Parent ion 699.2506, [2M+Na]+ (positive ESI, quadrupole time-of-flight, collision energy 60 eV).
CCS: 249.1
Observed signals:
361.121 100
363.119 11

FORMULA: C16H22N2O4S
